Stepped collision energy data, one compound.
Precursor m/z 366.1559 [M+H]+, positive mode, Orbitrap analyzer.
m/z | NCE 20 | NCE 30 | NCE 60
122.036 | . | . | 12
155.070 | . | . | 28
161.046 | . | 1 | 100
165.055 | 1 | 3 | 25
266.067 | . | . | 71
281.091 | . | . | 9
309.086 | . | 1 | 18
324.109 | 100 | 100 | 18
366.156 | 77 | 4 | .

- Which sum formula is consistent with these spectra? C19H19N5O3
- Annotation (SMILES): COc1cc(OC)cc(-c2nc(-c3ccc4nnn(C(C)C)c4c3)no2)c1
- Library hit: 6-[5-(3,5-DIMETHOXYPHENYL)-1,2,4-OXADIAZOL-3-YL]-1-(PROPAN-2-YL)-1H-1,2,3-BENZOTRIAZOLE
